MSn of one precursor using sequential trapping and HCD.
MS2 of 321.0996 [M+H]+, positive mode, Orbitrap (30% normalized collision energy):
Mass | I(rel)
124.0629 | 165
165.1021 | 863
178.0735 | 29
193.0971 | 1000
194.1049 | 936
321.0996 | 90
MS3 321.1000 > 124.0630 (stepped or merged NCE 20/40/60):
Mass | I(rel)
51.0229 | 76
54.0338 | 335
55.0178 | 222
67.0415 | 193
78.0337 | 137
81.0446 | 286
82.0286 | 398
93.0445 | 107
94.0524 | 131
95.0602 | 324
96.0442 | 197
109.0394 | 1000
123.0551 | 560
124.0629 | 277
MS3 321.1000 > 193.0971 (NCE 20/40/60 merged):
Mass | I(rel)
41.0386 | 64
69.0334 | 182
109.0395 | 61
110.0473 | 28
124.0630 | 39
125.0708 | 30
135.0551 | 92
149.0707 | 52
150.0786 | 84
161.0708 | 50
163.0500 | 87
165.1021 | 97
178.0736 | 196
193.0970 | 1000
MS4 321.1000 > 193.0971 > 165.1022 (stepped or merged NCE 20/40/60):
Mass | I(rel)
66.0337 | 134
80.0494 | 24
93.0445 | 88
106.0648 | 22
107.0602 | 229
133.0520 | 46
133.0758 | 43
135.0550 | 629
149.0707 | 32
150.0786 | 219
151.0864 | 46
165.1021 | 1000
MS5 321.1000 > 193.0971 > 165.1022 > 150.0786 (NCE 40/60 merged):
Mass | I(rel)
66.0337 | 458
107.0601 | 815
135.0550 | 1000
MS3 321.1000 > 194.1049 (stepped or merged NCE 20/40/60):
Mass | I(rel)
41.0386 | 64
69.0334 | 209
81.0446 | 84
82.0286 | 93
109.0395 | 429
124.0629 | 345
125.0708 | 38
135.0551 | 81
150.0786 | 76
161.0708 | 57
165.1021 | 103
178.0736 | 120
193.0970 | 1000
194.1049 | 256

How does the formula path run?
C16H18ClN2O3+ -(C10H10ClO2)-> C6H8N2O+
C16H18ClN2O3+ -(C6H5ClO)-> C10H13N2O2+ -(CO)-> C9H13N2O+ -(CH3)-> C8H10N2O+
C16H18ClN2O3+ -(C6H4ClO)-> C10H14N2O2+
What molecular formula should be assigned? C16H17ClN2O3. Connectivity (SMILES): COc1ccc(NC(=O)C(C)(C)Oc2ccc(Cl)cc2)cn1.
